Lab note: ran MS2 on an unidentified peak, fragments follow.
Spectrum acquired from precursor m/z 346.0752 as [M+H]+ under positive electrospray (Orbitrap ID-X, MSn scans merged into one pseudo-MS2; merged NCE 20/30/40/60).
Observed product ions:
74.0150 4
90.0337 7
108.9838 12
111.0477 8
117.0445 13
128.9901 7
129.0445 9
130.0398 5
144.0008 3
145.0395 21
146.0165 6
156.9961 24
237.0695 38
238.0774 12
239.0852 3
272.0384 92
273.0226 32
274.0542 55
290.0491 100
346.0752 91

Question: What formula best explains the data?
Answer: C17H13ClFN3O2
Question: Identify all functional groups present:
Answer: ester; aniline nitrogen; benzene ring; pyrimidine; aryl fluoride; aryl chloride
Question: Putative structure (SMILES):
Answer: N(c1ccc(F)c(Cl)c1)c1nc(C(=O)OCC)nc2ccccc12
